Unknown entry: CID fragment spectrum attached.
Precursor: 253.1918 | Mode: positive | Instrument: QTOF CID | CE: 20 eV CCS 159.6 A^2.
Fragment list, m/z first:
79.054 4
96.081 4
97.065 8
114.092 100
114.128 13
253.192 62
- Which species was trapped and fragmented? [M+H]+
- Which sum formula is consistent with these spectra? C14H24N2O2
- Functional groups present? urea
- Structure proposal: CCCC1(CNC(=O)NC2CC3CCC2O3)CC1
